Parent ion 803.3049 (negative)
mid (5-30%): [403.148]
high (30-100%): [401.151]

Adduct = [2M-H]-
Formula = C19H23ClN6O2
Instrument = Bruker timsTOF Pro 2
Collision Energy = 40 eV
Ccs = 273.2
